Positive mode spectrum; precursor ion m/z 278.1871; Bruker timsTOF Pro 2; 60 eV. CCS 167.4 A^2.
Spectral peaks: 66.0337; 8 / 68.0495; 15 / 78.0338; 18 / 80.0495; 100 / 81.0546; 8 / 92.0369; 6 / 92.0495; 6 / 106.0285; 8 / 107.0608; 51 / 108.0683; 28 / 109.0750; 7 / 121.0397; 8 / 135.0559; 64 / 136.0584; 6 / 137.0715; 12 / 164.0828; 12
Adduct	[M+H]+
Formula	C15H23N3O2
Fragments	164.0828 C8H10N3O+; 137.0715 C7H9N2O+; 135.0559 C7H7N2O+; 108.0683 C6H8N2+; 107.0608 C6H7N2+; 80.0495 C5H6N+; 78.0338 C5H4N+; 68.0495 C4H6N+
Smiles	CNc1ccc(C(=O)N2CCCCC(COC)C2)cn1
